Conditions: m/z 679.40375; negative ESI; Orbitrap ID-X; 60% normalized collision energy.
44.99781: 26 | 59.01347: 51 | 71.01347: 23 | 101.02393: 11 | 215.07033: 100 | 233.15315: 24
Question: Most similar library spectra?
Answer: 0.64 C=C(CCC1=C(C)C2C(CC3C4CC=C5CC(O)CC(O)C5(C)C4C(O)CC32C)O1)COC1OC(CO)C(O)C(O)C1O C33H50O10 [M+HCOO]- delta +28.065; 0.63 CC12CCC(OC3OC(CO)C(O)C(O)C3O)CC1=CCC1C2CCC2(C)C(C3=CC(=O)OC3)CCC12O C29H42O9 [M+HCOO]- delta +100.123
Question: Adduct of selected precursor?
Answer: [M+HCOO]-
Question: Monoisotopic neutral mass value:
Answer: 634.4081
Question: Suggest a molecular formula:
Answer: C36H58O9
Question: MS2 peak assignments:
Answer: 233.15315 C15H21O2-, 101.02393 C4H5O3-, 71.01347 C3H3O2-, 59.01347 C2H3O2-, 44.99781 CHO2-
Question: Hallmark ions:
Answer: 59.01347 = acetate or sugar cross-ring ion
Question: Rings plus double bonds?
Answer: 8
Question: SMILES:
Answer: CC(CC=CC(C)(C)O)C1CCC2(C)C3C(OC4OC(CO)C(O)C(O)C4O)C=C4C(CCC(O)C4(C)C)C3(C=O)CCC12C
Question: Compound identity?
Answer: Momordicoside L
Question: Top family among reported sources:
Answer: Cucurbitaceae
